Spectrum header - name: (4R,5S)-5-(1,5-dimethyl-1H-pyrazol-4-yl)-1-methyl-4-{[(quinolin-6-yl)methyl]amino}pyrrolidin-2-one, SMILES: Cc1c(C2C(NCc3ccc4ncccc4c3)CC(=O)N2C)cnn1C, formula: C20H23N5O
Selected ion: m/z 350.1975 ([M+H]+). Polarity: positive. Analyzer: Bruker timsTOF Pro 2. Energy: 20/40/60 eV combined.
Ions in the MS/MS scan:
109.076		7.8
115.055		9.4
116.051		3.8
121.077		3.4
130.065		2.4
133.076		8.2
135.079		3.1
141.058		9.4
142.066		100.0
150.103		12.2
177.091		8.7
208.132		35.0
277.145		4.7
319.155		7.3
350.198		56.3
Ion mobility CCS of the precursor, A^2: 188.7
